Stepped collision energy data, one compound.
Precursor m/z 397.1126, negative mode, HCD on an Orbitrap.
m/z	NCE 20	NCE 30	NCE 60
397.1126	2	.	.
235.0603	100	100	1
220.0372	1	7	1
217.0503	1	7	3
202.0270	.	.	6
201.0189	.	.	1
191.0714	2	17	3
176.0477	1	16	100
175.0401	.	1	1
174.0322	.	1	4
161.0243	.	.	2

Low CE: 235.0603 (C12H11O5-) most intense. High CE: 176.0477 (C10H8O3-) most intense.
1. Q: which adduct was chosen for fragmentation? [M-H]-
2. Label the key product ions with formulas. 235.0603 C12H11O5-, 191.0714 C11H11O3-, 176.0477 C10H8O3-
3. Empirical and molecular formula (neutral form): C18H22O10
4. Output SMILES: COc1c(OC2OC(CO)C(O)C(O)C2O)c(CCC(=O)O)cc2ccoc12
5. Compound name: Cnidioside B
